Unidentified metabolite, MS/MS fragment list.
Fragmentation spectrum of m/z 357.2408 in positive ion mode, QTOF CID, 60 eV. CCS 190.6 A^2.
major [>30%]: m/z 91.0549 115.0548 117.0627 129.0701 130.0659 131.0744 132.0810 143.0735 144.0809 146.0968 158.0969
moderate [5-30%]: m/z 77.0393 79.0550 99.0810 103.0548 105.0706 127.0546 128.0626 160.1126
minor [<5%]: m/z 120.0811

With [M+H]+ as the ion type, we get M = 357.2408 - 1.0073 = 356.2335.
The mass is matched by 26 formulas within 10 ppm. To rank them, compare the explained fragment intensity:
C19H28N6O +3.0 ppm, 75%
C16H29FN6O2 -0.2 ppm, 50%
C17H33N4O2P -1.7 ppm, 50%
C16H32N6OS -6.5 ppm, 31%
Taking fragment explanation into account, C19H28N6O ranks highest (+3.0 ppm; RDBE 9).
Can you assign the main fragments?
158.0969 C11H12N+, loss of C8H17N5O
143.0735 C10H9N+, loss of C9H20N5O
131.0744 C9H9N+, loss of C10H20N5O
130.0659 C9H8N+, loss of C10H21N5O
91.0549 C7H7+, loss of C12H22N6O; benzyl/tropylium
Bond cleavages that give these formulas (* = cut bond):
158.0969 *C1CCN(C)C1c1ccccc1
143.0735 *C1CCN(*)C1c1ccccc1
131.0744 *CN(C)C(*)c1ccccc1
130.0659 *CN(C)C(*)c1ccccc1
Spectrum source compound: CN1CCC(NCc2nnnn2CC2CCOCC2)C1c1ccccc1, C19H28N6O.
